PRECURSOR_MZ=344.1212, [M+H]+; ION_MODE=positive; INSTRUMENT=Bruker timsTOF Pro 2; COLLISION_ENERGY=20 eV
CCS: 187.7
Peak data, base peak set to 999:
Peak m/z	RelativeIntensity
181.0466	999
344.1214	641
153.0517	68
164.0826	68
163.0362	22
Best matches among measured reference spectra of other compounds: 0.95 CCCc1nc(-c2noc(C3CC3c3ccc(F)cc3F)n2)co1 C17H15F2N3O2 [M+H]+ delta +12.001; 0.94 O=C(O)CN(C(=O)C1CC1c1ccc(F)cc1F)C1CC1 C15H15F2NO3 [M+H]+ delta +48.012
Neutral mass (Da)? 343.1132
Candidate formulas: C18H15F2N3O2 (+2.0 ppm), C13H18FN5O3S (+7.2 ppm), C17H17N3O5 (-8.4 ppm), C23H15F2N (-9.7 ppm), C8H19F2N9S2 (-9.8 ppm); 72 CHNOPSFCl formulas within 10 ppm
Give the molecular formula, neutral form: C18H15F2N3O2
Identify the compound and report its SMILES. Fc1ccc(C2CC2c2nc(-c3coc(C4CCC4)n3)no2)c(F)c1
Annotated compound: rac-3-(2-cyclobutyl-1,3-oxazol-4-yl)-5-[(1R,2R)-2-(2,4-difluorophenyl)cyclopropyl]-1,2,4-oxadiazole
